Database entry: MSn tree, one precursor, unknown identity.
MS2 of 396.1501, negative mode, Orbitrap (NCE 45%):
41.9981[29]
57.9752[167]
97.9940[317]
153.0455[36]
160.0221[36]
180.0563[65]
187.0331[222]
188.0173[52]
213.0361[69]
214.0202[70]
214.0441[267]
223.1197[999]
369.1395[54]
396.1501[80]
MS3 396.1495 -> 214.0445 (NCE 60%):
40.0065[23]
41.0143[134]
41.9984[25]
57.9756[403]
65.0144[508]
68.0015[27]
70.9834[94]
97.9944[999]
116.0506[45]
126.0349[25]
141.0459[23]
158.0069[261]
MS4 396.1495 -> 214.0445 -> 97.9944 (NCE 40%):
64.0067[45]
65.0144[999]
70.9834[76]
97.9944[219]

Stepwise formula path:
C20H22N5O2S- -(C9H14N2O2)-> C11H8N3S- -(C8H6N)-> C3H2N2S-
{"adduct": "[M-H]-", "formula": "C20H23N5O2S", "smiles": "CN(C)C(=O)N1CCC(C(=O)Nc2ncc(Cc3ccc(C#N)cc3)s2)CC1"}
